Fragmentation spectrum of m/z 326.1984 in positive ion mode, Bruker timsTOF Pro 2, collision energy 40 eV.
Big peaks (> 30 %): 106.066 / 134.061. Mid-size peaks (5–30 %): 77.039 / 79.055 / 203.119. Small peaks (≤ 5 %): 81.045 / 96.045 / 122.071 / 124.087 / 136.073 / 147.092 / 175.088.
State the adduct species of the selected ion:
[M+H]+
Which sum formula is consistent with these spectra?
C18H23N5O
Assigned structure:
O=C(c1ccc(C)nc1C)N1CCC(N(C)Cc2ncccn2)C1
Compound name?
1-(2,6-dimethylpyridine-3-carbonyl)-N-methyl-N-[(pyrimidin-2-yl)methyl]pyrrolidin-3-amine
